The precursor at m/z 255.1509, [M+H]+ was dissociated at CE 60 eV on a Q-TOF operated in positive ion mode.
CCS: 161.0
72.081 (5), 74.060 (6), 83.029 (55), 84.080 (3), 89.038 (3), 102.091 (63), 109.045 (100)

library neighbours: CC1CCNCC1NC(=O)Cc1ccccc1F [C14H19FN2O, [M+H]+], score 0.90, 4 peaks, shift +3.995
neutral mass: 254.1431
formula: C13H19FN2O2
fragments: 109.045 C7H6F+, 102.091 C5H12NO+, 89.038 C7H5+, 84.080 C5H10N+, 74.060 C3H8NO+, 72.081 C4H10N+
diagnostic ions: 109.045 = fluorobenzyl
smiles: CCN(CCO)CC(=O)NCc1ccc(F)cc1
name: 2-[ethyl(2-hydroxyethyl)amino]-N-[(4-fluorophenyl)methyl]acetamide
